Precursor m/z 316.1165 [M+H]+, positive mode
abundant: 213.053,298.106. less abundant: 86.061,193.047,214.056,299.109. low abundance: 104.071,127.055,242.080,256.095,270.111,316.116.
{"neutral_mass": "315.1082", "candidate_formulas": "C10H14FN7O4 (+0.3 ppm), C15H16F3NO3 (+3.2 ppm), C15H19F2NO2S (-3.9 ppm), C13H13N7O3 (+3.9 ppm), C8H22ClN7S2 (+8.1 ppm); 47 CHNOPSFCl formulas within 10 ppm", "formula": "C15H16F3NO3", "precursor_ion": "C15H17F3NO3+", "neutral_losses": "H2O (water) to 298.106", "smiles": "C1C(C(=O)NCC(C)C(=O)O)C1c1ccc(C(F)(F)F)cc1", "instrument": "Bruker timsTOF Pro 2", "collision_energy": "20 eV", "ccs": "176.9"}
